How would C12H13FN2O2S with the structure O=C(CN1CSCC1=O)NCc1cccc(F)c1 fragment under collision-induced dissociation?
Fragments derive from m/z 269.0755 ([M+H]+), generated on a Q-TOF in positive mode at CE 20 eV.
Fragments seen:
mz,intensity,formula
88.0219,21,C3H6NS+
109.0443,23,C7H6F+
116.0167,100,C4H6NOS+
138.0720,4,C8H9FN+
144.0118,81,C5H6NO2S+
195.0929,13,C10H12FN2O+
Ion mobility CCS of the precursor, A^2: 162.7
